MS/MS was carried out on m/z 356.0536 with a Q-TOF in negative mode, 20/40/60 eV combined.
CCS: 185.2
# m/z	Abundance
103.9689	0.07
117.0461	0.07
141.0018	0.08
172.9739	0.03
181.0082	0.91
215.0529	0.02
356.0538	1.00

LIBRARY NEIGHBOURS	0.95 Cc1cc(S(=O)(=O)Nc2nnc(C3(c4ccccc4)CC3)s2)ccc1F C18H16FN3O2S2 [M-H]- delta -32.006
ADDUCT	[M-H]-
FORMULA	C17H15N3O2S2
FRAGMENTS	141.0018 C6H5O2S-
RDBE	12
SMILES	O=S(=O)(Nc1nnc(C2(c3ccccc3)CC2)s1)c1ccccc1
